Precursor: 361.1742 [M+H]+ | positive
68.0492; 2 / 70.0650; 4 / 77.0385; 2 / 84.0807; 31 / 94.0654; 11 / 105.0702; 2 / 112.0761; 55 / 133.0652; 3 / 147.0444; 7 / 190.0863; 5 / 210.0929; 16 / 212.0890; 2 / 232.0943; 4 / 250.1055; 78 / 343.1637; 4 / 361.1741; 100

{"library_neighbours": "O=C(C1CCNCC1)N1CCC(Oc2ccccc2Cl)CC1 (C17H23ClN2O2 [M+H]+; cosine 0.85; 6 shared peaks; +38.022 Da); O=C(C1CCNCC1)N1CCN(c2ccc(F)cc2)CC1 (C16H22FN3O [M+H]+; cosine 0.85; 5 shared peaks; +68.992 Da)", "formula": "C17H23F3N2O3", "fragments": "343.1637 C17H22F3N2O2+; 250.1055 C11H15F3NO2+; 210.0929 C11H13FNO2+; 190.0863 C11H12NO2+; 147.0444 C9H7O2+; 112.0761 C6H10NO+; 94.0654 C6H8N+; 84.0807 C5H10N+", "neutral_losses": "H2O (water) to 343.1637", "rdbe": "6", "smiles": "CN(CC(O)COc1ccccc1C(F)(F)F)C(=O)C1CCNCC1", "instrument": "Bruker timsTOF Pro 2", "collision_energy": "stepped 20/40/60 eV", "ccs": "179.8"}
